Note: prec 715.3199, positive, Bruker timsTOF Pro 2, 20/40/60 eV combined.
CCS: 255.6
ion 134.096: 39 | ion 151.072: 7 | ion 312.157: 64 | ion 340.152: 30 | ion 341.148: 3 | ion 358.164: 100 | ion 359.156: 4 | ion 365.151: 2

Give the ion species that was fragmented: [2M+H]+. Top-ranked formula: C18H22F3NO3. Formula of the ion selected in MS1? C36H45F6N2O6+. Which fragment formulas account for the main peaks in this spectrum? 340.152 C18H21F3NO2+; 312.157 C17H21F3NO+; 134.096 C9H12N+. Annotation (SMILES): CC(CNC(=O)C1CCCC(C(F)(F)F)C1)(C(=O)O)c1ccccc1.
